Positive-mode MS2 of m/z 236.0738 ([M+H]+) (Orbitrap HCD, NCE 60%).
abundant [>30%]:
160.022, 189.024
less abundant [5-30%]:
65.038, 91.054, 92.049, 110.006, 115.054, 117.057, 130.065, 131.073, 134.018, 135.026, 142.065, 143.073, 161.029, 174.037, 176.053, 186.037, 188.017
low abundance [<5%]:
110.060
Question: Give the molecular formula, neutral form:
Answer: C12H13NO2S
Question: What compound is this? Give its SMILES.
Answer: c1csc(C(=O)OC)c1-n1c(C)ccc1C
